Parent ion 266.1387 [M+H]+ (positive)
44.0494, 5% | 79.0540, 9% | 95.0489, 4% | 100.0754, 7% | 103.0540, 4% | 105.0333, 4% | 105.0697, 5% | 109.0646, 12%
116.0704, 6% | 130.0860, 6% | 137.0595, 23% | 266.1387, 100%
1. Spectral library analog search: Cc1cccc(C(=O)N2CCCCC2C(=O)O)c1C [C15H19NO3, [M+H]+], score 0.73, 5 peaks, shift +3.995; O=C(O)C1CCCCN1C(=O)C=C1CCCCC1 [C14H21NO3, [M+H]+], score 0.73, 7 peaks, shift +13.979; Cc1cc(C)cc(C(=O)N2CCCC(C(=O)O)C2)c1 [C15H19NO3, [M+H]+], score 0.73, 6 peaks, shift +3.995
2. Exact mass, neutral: 265.1314
3. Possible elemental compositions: C14H19NO4 (+0.1 ppm), C12H21F2NOS (+0.9 ppm), C7H16F5N5 (-4.4 ppm); 8 CHNOPSFCl formulas within 5 ppm
4. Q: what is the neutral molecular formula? C14H19NO4
5. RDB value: 6
6. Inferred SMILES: COc1ccc2c(c1)CC(CN1CC(O)C(O)C1)O2
7. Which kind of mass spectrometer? Orbitrap ID-X
8. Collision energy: NCE 15/20/45/60 merged
